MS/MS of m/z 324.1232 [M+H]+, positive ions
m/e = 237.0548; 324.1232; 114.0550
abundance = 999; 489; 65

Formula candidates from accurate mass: C10H19FN5O4P (+0.2 ppm), C19H17NO4 (+0.5 ppm), C11H18F5NO4 (+1.0 ppm), C11H21N3O6S (+2.5 ppm); 23 CHNOPSFCl formulas within 5 ppm. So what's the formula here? C19H17NO4. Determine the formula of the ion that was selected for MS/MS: C19H18NO4+. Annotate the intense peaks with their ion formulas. 237.0548 C15H9O3+; 114.0550 C5H8NO2+. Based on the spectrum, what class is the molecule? 2-arylbenzofuran flavonoids. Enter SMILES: O=C(c1c(-c2ccccc2)oc2ccc(O)cc12)N1CCOCC1. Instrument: Orbitrap ID-X. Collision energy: 20% (normalized).
